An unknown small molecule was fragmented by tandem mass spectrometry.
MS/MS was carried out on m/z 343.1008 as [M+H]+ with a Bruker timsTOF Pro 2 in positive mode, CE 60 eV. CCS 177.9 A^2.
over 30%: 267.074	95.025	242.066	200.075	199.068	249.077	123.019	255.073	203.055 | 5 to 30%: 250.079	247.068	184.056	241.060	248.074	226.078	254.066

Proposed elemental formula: C17H12F2N4O2
Suggested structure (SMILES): O=C(Nc1ccc(F)cc1Nc1ccccc1F)c1ccc(=O)[nH]n1
